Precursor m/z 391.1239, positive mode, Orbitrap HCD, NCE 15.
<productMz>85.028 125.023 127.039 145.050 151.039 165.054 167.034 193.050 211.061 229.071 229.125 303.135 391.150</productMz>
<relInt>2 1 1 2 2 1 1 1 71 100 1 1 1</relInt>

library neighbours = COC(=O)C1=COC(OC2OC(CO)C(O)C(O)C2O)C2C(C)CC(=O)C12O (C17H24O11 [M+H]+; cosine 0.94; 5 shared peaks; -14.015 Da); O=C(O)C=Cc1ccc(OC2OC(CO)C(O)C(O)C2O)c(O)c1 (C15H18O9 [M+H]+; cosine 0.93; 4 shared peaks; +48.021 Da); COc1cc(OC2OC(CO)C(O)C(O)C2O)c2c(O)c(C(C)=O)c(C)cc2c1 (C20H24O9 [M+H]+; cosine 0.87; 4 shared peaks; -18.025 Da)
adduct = [M+H]+
candidate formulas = C12H19ClN8O5 (-0.2 ppm), C16H22O11 (+1.1 ppm), C14H28Cl2N2O4S (+5.0 ppm); 76 CHNOPSFCl formulas within 5 ppm
formula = C16H22O11
fragments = 229.071 C10H13O6+; 211.061 C10H11O5+
class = Organic oxygen compounds / Organooxygen compounds
smiles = OC(=O)C1=COC(OC2OC(CO)C(O)C(O)C2O)C2C(C)OC(=O)CC12
main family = Oleaceae
